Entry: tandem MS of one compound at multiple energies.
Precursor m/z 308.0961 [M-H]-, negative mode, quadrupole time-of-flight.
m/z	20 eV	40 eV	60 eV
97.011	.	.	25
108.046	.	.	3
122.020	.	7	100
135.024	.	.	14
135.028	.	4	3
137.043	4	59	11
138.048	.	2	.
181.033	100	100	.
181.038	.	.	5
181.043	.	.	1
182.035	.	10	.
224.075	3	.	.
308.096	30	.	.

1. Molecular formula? C15H19NO4S
2. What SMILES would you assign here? Cc1ccsc1C1CC1C(=O)N1CCOC(CC(=O)O)C1
